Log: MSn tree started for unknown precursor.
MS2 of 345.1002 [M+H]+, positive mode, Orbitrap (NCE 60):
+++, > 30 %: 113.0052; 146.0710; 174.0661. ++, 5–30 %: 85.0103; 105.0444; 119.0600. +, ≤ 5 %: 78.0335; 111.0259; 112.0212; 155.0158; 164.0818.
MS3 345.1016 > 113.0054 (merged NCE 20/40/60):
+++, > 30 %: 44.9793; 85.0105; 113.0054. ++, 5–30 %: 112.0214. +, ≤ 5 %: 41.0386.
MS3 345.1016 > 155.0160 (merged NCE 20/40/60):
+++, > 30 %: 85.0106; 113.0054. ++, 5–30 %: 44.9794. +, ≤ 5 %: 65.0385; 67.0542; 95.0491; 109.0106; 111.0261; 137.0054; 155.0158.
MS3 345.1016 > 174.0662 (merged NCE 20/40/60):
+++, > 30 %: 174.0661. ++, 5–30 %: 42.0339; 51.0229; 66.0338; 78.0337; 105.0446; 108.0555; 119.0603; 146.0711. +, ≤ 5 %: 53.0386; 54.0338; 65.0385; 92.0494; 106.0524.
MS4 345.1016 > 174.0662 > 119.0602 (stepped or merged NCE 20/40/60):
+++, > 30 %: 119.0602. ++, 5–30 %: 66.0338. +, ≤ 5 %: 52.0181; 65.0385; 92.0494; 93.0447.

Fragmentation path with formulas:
C16H17N4O3S+ -(C9H10N4O)-> C7H7O2S+
C16H17N4O3S+ -(C7H9NO2S)-> C9H8N3O+ -(C2HNO)-> C7H7N2+
1. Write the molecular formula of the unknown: C16H16N4O3S
2. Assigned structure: Cc1cc2ncc(C(=O)NC(CC(=O)O)c3cccs3)c(C)n2n1
